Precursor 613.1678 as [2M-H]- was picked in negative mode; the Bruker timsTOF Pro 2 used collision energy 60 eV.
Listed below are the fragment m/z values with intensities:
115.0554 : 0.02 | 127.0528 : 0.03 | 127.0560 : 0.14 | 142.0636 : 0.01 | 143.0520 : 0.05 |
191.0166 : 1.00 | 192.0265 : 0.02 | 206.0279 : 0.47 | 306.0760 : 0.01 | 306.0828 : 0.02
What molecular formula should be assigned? C15H17NO4S. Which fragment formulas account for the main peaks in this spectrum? 206.0279 C10H8NO2S-; 127.0560 C10H7-. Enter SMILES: CC(C)C(NS(=O)(=O)c1ccc2ccccc2c1)C(=O)O.
